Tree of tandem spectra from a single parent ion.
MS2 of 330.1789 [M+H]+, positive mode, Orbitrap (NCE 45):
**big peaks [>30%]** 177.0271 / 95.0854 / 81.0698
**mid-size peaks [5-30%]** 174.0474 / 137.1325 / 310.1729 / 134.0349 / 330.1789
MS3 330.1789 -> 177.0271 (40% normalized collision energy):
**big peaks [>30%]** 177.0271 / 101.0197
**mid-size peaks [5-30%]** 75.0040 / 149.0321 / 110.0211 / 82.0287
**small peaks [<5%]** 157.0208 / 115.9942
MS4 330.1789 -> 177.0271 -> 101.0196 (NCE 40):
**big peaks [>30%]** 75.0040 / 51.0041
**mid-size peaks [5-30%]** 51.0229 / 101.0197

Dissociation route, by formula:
C16H23F3N3O+ -(C10H19N)-> C6H4F3N2O+
Best-fit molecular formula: C16H22F3N3O
Structure, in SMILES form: Cn1ncc(C(=O)N2CC3(C)CC2CC(C)(C)C3)c1C(F)(F)F
